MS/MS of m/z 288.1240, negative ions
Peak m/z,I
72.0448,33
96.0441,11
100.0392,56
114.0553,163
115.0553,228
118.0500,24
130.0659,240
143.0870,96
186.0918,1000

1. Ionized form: [M-H]-
2. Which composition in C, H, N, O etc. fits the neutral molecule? C16H19NO4
3. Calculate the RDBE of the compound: 8
4. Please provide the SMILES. OC(=O)C(C)(O)CNC(=O)C1CC12CCc1ccccc12
5. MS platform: Bruker timsTOF Pro 2
6. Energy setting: 40 eV
7. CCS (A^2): 178.9
